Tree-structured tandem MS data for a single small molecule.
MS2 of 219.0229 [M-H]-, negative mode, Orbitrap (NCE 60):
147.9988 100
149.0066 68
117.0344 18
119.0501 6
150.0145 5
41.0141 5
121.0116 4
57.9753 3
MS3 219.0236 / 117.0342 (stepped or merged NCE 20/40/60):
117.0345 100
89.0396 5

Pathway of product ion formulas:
C10H7N2O2S-, minus C2H2N2OS gives C8H5O-
Formula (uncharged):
C10H8N2O2S
Report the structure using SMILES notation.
NC1=NC(=O)C(=Cc2ccc(O)cc2)S1
